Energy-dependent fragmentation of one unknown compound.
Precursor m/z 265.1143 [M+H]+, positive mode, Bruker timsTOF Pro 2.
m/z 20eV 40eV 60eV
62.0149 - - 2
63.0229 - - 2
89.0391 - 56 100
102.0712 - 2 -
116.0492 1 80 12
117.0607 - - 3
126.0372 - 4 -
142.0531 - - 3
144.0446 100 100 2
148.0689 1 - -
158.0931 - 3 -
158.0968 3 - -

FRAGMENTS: 144.0446 C9H6NO+
FORMULA: C14H14F2N2O
SMILES: FC(F)CN(C(=O)c1cc2ccccc2[nH]1)C1CC1
